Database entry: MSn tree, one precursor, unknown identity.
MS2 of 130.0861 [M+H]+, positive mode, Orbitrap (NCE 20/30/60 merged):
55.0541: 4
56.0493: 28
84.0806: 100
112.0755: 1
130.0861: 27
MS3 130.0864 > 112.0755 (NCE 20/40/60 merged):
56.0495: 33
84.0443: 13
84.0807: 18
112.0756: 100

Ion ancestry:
C6H12NO2+ -(H2O)-> C6H10NO+
formula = C6H11NO2
class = Amino acids, peptides, and analogues
name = L-pipecolate
smiles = O=C(O)C1CCCCN1
reported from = Phaseolus vulgaris, Lunaria annua, Homo sapiens and 2 more
